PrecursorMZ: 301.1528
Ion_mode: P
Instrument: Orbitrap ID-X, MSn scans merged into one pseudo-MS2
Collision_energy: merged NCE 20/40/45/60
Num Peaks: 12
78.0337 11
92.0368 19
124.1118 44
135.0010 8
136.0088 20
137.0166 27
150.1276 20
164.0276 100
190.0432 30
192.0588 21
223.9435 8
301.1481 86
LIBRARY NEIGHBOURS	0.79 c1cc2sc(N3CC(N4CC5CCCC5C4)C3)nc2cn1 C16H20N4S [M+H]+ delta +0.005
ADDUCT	[M+H]+
NEUTRAL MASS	300.1449
CANDIDATE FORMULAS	C17H23ClF2 (-0.4 ppm), C15H19F3N2O (+1.9 ppm), C11H21N6O2P (-2.8 ppm), C13H24F3O2P (-3.6 ppm); 15 CHNOPSFCl formulas within 5 ppm
FORMULA	C15H19F3N2O
GROUPS	amide; tertiary amine; benzene ring; piperidine; trifluoromethyl
SMILES	C(F)(F)(F)C1CCN(CC(=O)NCc2ccccc2)CC1
